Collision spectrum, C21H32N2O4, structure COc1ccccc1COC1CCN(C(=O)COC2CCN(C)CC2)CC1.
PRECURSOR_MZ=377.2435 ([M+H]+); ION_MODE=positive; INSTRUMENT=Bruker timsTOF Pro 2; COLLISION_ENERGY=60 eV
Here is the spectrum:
70.066 [192][C4H8N+] 77.039 [30][C6H5+] 82.066 [24][C5H8N+] 83.073 [50][C5H9N+] 91.055 [1000][C7H7+] 93.071 [102][C7H9+] 96.081 [70][C6H10N+] 98.097 [683][C6H12N+] 121.065 [358][C8H9O+] 255.172 [27][C13H23N2O3+]
